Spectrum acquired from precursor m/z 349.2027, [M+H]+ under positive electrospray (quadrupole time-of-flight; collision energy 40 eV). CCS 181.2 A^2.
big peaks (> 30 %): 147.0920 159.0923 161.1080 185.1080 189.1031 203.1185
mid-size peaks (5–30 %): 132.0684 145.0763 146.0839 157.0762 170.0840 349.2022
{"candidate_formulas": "C18H33FOS2 (-0.8 ppm), C21H24N4O (+1.2 ppm), C20H29ClN2O (-4.1 ppm), C17H32O5S (-4.7 ppm), C15H29ClN4O3 (+7.5 ppm); 35 CHNOPSFCl formulas within 10 ppm", "formula": "C21H24N4O", "groups": "alcohol; benzene ring; imidazole", "smiles": "n1(CC(O)Cn2cnc3cc(C)c(C)cc32)c(CC)nc2ccccc21"}
